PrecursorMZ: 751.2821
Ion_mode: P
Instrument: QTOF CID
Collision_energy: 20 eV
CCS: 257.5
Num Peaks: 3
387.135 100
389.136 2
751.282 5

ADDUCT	[2M+Na]+
FORMULA	C18H24N2O4S
